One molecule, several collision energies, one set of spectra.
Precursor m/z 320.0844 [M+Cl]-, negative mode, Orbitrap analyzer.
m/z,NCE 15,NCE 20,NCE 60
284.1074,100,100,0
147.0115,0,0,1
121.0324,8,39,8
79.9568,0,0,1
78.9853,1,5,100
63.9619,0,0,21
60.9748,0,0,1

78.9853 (CH3O2S-) becomes the base peak at high energy, while 284.1074 (C12H18N3O3S-) holds that role at low energy.
formula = C12H19N3O3S
smiles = CC(C)S(=O)(=O)CC(=O)Nc1c2c(nn1C)CCC2
